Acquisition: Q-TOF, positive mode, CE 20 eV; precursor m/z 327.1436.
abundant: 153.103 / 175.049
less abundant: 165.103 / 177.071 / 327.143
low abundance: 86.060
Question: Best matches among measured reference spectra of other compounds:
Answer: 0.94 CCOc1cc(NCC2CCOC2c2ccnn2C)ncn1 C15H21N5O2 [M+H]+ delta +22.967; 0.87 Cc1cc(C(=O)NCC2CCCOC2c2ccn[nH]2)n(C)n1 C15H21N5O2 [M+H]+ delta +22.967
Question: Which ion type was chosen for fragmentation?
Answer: [M+H]+
Question: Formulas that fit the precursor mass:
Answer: C12H27ClN4S2 (-0.7 ppm), C15H17F3N4O (+2.7 ppm), C18H16F2N4 (+6.2 ppm); 47 CHNOPSFCl formulas within 10 ppm
Question: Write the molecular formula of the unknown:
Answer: C15H17F3N4O
Question: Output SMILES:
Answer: Cn1nccc1C1OCCC1CNc1ncccc1C(F)(F)F
